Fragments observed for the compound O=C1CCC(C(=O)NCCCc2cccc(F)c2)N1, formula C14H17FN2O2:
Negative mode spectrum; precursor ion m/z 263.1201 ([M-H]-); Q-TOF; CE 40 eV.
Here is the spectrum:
75.025 | 2;
82.031 | 100;
84.046 | 7;
95.033 | 6;
109.041 | 43;
109.046 | 32;
123.061 | 4;
127.051 | 24;
135.059 | 8;
135.061 | 9;
135.067 | 3;
152.088 | 23;
207.091 | 3;
207.095 | 11;
235.122 | 3;
263.120 | 3
Ion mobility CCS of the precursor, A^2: 165.5
